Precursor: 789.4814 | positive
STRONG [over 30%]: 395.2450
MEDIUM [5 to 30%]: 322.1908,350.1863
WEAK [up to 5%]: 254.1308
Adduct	[2M+H]+
Formula	C23H30N4O2
Fragments	395.2450 C23H31N4O2+; 350.1863 C21H24N3O2+; 322.1908 C20H24N3O+
Smiles	c1ccc(-c2ncc3n2CCC(C(=O)NCC2(C(=O)N(C)C)CCCC2)C3)cc1
Instrument	Bruker timsTOF Pro 2
Collision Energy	stepped 20/40/60 eV
Ccs	271.2
